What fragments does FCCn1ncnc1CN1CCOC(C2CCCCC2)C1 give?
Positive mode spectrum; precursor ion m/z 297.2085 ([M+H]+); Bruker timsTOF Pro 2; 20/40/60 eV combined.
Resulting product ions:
Big peaks (above 30% of base peak): 182.154 | Mid-size peaks (5-30%): 72.081; 86.060; 100.076; 297.209
Ion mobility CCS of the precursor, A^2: 173.8
